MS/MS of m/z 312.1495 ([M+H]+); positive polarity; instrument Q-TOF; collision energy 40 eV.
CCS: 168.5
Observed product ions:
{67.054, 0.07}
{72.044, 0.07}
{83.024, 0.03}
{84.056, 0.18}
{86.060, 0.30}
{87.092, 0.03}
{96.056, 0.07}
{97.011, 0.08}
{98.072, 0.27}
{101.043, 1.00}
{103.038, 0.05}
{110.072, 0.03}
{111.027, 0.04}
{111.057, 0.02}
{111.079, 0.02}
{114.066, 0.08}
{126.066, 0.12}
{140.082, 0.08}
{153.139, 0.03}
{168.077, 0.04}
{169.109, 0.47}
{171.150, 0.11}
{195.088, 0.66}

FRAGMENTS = 195.088 C8H11N4O2+; 171.150 C9H19N2O+; 169.109 C7H13N4O+; 126.066 C5H8N3O+; 101.043 C5H9S+; 98.072 C4H8N3+; 86.060 C4H8NO+; 84.056 C3H6N3+
FORMULA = C13H21N5O2S
SMILES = Cn1cnnc1C1CN(C(=O)NCC2CCCS2)CCO1
